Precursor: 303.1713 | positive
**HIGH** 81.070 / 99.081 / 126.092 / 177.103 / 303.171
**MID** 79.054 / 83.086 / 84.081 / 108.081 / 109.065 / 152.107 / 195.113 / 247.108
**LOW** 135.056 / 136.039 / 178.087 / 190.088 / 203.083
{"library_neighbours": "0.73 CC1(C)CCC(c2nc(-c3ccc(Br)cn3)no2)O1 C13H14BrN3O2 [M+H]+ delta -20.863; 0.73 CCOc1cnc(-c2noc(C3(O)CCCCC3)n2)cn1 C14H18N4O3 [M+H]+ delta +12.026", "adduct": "[M+H]+", "neutral_mass": "302.1630", "formula": "C17H22N2O3", "groups": "benzene ring", "smiles": "CCCOc1cccc(-c2noc(C3CCC(C)(C)O3)n2)c1", "instrument": "Bruker timsTOF Pro 2", "collision_energy": "20 eV", "ccs": "178.9"}
